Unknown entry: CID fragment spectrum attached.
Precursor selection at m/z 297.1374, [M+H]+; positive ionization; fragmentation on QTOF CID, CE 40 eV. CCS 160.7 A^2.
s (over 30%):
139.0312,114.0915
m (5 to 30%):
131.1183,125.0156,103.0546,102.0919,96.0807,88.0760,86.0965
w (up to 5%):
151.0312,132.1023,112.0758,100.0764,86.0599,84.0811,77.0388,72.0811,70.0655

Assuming [M+H]+, what neutral mass results? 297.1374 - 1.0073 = 296.1301 Da.
At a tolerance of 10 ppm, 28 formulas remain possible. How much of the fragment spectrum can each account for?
C15H21ClN2O2 +3.3 ppm, 100%
C14H21N2O3P +3.9 ppm, 100%
C13H17FN4O3 +5.6 ppm, 100%
C18H17FN2O -8.0 ppm, 99%
Both C15H21ClN2O2 and C14H21N2O3P annotate the same product ions, yet the formula is C15H21ClN2O2 (+3.3 ppm, RDBE 6).
Main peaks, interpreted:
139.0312 C8H8Cl+, loss of C7H14N2O2
131.1183 C6H15N2O+, loss of C9H7ClO
114.0915 C6H12NO+, loss of C9H10ClNO
103.0546 C8H7+, loss of C7H15ClN2O2
88.0760 C4H10NO+, loss of C11H12ClNO
Which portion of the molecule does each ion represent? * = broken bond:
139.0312 *CCc1cccc(Cl)c1
131.1183 *NCC1CN(C)CCO1
114.0915 *CC1CN(C)CCO1
103.0546 *CCc1cccc(*)c1
What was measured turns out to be CN1CCOC(CNC(=O)CCc2cccc(Cl)c2)C1, i.e. C15H21ClN2O2.
A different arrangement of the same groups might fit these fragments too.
